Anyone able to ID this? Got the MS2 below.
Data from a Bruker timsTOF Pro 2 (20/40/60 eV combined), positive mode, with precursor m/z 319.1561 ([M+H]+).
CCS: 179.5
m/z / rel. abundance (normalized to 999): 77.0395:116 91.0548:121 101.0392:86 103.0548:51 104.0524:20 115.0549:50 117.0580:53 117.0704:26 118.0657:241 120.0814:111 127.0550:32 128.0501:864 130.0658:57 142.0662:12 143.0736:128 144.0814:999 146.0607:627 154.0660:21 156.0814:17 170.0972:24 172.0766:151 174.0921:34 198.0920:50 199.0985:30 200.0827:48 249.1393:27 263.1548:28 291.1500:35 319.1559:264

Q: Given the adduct [M+H]+, what is the neutral mass? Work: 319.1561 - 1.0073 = 318.1488 Da.
Formula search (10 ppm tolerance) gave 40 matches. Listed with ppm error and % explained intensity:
C16H19FN4O2 -1.2 ppm, 94%
C19H18N4O +2.4 ppm, 96%
C17H23N2O2P -2.8 ppm, 95%
C18H23ClN2O -3.4 ppm, 92%
C16H22N4OS -8.2 ppm, 94%
Since C19H18N4O explains more fragment intensity than any rival, it was chosen (+2.4 ppm, RDBE 13).
The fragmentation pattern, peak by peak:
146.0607 C9H8NO+, loss of C10H11N3
144.0814 C10H10N+, loss of C9H9N3O
143.0736 C10H9N+, loss of C9H10N3O
128.0501 C9H6N+, loss of C10H13N3O
118.0657 C8H8N+, loss of C11H11N3O
Substructure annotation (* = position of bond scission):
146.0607 *C(=O)N1CCc2ccccc21
118.0657 *N1CCc2ccccc21
Note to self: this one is Cc1c(CC(=O)N2CCc3ccccc32)nnn1-c1ccccc1, C19H18N4O.
